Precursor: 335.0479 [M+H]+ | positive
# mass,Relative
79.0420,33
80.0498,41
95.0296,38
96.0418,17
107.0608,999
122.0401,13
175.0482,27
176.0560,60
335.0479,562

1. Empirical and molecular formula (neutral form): C13H10F4N2O2S
2. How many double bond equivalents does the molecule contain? 8
3. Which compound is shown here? 2-fluoro-N-(pyridin-4-yl)-N-(2,2,2-trifluoroethyl)benzene-1-sulfonamide
4. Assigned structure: O=S(=O)(c1ccccc1F)N(CC(F)(F)F)c1ccncc1
5. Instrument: Bruker timsTOF Pro 2
6. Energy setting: stepped 20/40/60 eV
7. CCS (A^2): 162.8
